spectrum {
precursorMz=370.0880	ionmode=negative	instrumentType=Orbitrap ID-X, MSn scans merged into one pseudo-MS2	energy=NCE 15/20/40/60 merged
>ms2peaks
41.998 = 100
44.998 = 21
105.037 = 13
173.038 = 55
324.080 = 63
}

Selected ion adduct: [M+HCOO]-. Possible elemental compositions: C14H16FN3O3S (+0.5 ppm), C11H21Cl2N5S (+1.0 ppm), C13H18ClF2NO4 (+1.7 ppm); 33 CHNOPSFCl formulas within 5 ppm. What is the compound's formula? C14H16FN3O3S. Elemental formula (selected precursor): C15H17FN3O5S-. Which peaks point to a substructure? 41.998 = cyanate. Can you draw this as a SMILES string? CCOCCSc1nnc(CNC(=O)c2ccc(F)cc2)o1.
